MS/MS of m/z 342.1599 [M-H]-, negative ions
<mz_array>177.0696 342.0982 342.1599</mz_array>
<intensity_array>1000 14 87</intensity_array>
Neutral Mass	343.1678
Formula	C14H25N5O3S
Rdbe	5
Groups	sulfonamide, urea, pyrazole
Smiles	CCn1nc(C)c(NC(=O)N2CCCN(S(C)(=O)=O)CC2)c1C
Instrument	Orbitrap ID-X
Collision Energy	NCE 15
